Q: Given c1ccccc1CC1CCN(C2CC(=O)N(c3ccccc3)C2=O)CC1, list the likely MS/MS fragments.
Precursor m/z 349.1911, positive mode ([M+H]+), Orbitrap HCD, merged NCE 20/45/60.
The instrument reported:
m/z | 91.054 | 106.065 | 186.128 | 202.159 | 214.123 | 228.138 | 307.181 | 349.191
rel_int | 13 | 5 | 6 | 8 | 26 | 7 | 7 | 100
